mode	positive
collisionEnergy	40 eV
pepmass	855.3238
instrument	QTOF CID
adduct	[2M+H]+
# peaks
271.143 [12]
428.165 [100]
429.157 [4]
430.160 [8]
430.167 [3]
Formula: C22H25N3O4S
Smiles: O=C1CC(N2CCC(NS(=O)(=O)c3ccccc3)CC2)C(=O)N1Cc1ccccc1
